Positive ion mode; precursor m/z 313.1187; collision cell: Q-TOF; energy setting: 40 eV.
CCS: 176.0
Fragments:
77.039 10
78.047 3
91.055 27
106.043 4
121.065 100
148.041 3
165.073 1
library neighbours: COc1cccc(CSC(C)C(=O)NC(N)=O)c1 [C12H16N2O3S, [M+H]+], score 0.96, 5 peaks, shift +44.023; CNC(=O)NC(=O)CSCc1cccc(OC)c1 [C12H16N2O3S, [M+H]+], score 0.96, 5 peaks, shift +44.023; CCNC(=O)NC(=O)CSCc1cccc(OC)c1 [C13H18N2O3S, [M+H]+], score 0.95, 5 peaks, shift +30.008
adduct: [M+H]+
candidate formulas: C17H16N2O4 (+1.3 ppm), C12H19F3N2O2S (-1.6 ppm), C17H17ClN4 (-8.8 ppm); 53 CHNOPSFCl formulas within 10 ppm
formula: C17H16N2O4
fragments: 121.065 C8H9O+; 106.043 C7H6O+; 91.055 C7H7+; 77.039 C6H5+
rdbe: 11
groups: amide, methoxy, benzene ring
smiles: COc1cccc(CNC(=O)Cn2c(=O)oc3ccccc32)c1
